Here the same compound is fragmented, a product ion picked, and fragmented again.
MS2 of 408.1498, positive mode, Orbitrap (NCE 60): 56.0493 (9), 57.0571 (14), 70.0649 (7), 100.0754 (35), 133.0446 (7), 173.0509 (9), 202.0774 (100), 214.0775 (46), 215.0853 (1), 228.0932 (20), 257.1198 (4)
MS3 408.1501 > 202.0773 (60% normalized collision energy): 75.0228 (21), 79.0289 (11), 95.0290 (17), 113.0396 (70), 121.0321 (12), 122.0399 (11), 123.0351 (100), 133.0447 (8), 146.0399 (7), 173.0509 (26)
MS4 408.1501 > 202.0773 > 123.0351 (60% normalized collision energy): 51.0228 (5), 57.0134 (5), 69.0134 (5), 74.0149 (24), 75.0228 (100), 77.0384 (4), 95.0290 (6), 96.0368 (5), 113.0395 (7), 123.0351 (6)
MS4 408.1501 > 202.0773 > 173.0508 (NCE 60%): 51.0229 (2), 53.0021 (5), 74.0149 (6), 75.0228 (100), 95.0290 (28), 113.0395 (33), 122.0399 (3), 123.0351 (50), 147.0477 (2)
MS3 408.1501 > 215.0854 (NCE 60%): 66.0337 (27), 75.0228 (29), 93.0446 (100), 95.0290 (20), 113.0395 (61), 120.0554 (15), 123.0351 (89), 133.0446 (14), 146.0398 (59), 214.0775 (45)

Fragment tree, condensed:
C18H23FN5O3S+ -(C7H14N2O3S)-> C11H9FN3+ -(CH3N)-> C10H6FN2+
Adduct	[M+H]+
Formula	C18H22FN5O3S
Smiles	CN(C1CN(c2ccc(-c3ccc(F)cc3)nn2)C1)S(=O)(=O)N1CCOCC1
